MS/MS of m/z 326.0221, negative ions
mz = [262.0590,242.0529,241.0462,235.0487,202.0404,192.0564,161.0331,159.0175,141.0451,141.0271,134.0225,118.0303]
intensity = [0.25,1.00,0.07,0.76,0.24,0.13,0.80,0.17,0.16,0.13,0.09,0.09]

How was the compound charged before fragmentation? [M-H]-
Predicted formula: C13H8F3N3O2S
Major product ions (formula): 161.0331 C6H4F3N2-, 159.0175 C6H2F3N2-, 141.0271 C6H3F2N2-
What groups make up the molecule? nitrile, sulfonamide, benzene ring, pyridine, trifluoromethyl
Structure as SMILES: N#Cc1cccc(S(=O)(=O)Nc2cc(C(F)(F)F)ccn2)c1
Which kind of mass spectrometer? Bruker timsTOF Pro 2
CE: 40 eV
Collision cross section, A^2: 164.2
